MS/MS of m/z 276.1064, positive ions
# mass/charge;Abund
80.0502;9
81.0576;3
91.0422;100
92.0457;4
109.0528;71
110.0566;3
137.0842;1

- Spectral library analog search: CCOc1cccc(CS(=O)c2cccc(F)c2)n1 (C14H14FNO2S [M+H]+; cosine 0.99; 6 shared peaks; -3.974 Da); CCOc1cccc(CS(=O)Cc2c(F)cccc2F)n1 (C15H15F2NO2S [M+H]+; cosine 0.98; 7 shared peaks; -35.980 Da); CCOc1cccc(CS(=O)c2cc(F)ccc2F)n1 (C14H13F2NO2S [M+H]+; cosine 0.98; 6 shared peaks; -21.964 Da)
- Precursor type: [M+H]+
- Based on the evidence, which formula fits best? C15H17NO2S
- What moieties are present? benzene ring; pyridine
- In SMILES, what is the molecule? CCOc1cccc(CS(=O)Cc2ccccc2)n1
- Which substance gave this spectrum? 2-ethoxy-6-(phenylmethanesulfinylmethyl)pyridine
- Instrument: Bruker timsTOF Pro 2
- Which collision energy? 60 eV
- CCS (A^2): 157.3
